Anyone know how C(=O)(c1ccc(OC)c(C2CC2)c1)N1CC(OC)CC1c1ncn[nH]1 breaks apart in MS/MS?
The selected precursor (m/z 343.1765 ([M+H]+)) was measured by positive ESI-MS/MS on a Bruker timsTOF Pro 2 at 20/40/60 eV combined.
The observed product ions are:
intense (>30%): 175.0758 | moderate (5-30%): 343.1772; 115.0551; 132.0573; 91.0548 | faint (<5%): 104.0623; 147.0811; 131.0497; 117.0704
CCS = 182.8
